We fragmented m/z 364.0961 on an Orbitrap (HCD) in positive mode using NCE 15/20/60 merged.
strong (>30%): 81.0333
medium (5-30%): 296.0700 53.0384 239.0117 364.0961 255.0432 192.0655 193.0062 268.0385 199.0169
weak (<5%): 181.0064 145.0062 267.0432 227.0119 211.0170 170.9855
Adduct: [M+H]+
Formula: C16H17N3O5S
Fragments: 296.0700 C12H14N3O4S+; 81.0333 C5H5O+; 53.0384 C4H5+
Smiles: CCOC(=O)c1csc(NC(=O)C2CC(=O)N(Cc3ccco3)C2)n1
Name: ethyl 2-({[1-(furan-2-ylmethyl)-5-oxopyrrolidin-3-yl]carbonyl}amino)-1,3-thiazole-4-carboxylate
